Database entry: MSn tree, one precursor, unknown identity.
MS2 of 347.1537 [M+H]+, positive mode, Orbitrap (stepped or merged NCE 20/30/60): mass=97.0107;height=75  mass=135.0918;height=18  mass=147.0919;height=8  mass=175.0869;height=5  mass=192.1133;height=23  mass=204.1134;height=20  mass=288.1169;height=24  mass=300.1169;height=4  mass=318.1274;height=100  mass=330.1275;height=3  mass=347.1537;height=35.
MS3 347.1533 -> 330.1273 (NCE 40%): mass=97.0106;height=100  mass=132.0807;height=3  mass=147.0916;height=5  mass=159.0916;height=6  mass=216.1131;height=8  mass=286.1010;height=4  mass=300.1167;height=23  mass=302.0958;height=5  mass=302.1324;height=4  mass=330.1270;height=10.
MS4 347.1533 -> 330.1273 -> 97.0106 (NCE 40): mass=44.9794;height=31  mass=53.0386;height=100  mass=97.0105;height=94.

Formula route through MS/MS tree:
C17H23N4O2S+ -(H3N)-> C17H20N3O2S+ -(C12H15N3O2)-> C5H5S+
{"formula": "C17H22N4O2S", "smiles": "O=C(CN1CCc2[nH]cnc2C12CCOCC2)NCc1cccs1"}
